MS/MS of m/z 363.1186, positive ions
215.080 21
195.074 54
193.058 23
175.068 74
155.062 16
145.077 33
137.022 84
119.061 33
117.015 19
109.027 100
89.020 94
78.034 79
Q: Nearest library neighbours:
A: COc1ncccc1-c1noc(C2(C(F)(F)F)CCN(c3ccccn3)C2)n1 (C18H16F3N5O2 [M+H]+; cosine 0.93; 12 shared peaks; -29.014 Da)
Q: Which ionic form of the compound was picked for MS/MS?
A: [M+H]+
Q: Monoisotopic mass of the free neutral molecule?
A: 362.1103
Q: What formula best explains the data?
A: C16H13F3N6O
Q: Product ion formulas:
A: 215.080 C10H10F3N2+; 193.058 C7H8F3N2O+; 109.027 C4H4F3+; 89.020 C4H3F2+; 78.034 C5H4N+
Q: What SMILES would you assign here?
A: c1(N2CCC(c3nc(-c4cnccn4)no3)(C(F)(F)F)C2)ccccn1
Q: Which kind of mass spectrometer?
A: Bruker timsTOF Pro 2
Q: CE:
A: 60 eV
Q: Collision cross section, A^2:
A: 172.8
